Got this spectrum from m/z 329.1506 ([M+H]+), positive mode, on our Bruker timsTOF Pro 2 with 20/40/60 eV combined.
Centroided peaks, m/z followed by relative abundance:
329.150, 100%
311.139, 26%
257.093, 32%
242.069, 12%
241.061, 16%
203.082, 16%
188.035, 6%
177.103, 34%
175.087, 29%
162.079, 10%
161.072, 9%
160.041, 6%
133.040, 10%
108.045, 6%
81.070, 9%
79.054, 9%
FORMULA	C18H20N2O4
RDBE	10
NAME	6-{[2-(propan-2-yl)-1,3-benzoxazol-5-yl]carbamoyl}cyclohex-3-ene-1-carboxylic acid
SMILES	CC(C)c1nc2cc(NC(=O)C3CC=CCC3C(=O)O)ccc2o1
